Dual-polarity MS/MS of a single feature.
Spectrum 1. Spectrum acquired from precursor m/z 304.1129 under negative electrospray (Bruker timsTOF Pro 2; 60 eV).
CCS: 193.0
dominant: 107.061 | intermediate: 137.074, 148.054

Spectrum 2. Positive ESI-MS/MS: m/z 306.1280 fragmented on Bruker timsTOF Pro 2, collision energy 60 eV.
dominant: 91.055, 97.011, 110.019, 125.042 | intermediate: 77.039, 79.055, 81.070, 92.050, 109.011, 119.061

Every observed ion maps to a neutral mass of 305.1202 from 304.1129 as [M-H]-; 305.1207 from 306.1280 as [M+H]+.
FORMULA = C15H19N3O2S
FRAGMENTS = from the [M+H]+ precursor, 125.042 C7H9S+; 119.061 C7H7N2+; 110.019 C6H6S+; 97.011 C5H5S+; 92.050 C6H6N+
SMILES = CCc1ccc(CNC(=O)c2c[nH]nc2C2CCOC2)s1
